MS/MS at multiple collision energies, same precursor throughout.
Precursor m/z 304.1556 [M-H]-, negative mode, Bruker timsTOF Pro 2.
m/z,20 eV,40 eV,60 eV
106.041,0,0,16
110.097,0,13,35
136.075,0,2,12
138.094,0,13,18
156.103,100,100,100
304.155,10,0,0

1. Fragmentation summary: 156.103 C8H14NO2-; 136.075 C8H10NO-; 110.097 C7H12N-; 106.041 C7H6O-
2. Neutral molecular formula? C17H23NO4
3. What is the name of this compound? 3-{1-[2-(3-methoxyphenyl)acetyl]piperidin-2-yl}propanoic acid
4. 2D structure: c1ccc(OC)cc1CC(=O)N1CCCCC1CCC(=O)O
